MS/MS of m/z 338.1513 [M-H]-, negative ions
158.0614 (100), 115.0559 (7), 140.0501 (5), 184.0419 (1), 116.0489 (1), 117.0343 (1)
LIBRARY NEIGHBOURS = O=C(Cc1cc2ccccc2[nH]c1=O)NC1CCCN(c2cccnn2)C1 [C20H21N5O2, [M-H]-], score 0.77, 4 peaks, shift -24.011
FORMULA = C19H21N3O3
GROUPS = amide; lactam; benzene ring; pyridine
SMILES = O=C1CC2(NC(=O)Cc3cc4ccccc4c(=O)[nH]3)CCCCC2N1
INSTRUMENT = Bruker timsTOF Pro 2
COLLISION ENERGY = 60 eV
CCS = 191.7
